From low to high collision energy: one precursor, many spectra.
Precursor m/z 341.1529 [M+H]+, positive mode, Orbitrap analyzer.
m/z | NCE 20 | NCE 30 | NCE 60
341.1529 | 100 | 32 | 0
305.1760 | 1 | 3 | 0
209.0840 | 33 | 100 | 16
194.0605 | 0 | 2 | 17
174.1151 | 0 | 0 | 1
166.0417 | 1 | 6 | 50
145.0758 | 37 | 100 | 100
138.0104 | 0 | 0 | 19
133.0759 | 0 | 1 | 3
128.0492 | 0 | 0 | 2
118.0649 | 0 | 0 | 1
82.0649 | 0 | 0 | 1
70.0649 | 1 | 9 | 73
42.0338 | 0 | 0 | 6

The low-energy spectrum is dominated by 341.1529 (C19H22ClN4+), the high-energy spectrum by 145.0758 (C9H9N2+).
Identify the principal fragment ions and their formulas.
209.0840 C11H14ClN2+; 194.0605 C10H11ClN2+; 166.0417 C9H9ClN+; 145.0758 C9H9N2+; 138.0104 C7H5ClN+; 70.0649 C4H8N+
Molecular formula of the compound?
C19H21ClN4
Structure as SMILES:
Cn1c(CN2CCN(c3cccc(Cl)c3)CC2)nc2ccccc21
